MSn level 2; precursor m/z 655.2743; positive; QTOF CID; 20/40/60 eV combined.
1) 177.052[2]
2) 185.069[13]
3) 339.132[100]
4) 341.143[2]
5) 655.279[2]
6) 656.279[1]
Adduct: [2M+Na]+
Formula: C17H20N2O4
Fragments: 339.132 C17H20N2NaO4+, 185.069 C9H10N2NaO+
Groups: carboxylic acid, amide, nitrile, benzene ring
Name: 1-{[(5-cyano-2-ethoxyphenyl)carbamoyl]methyl}cyclopentane-1-carboxylic acid
Smiles: CCOc1ccc(C#N)cc1NC(=O)CC1(C(=O)O)CCCC1
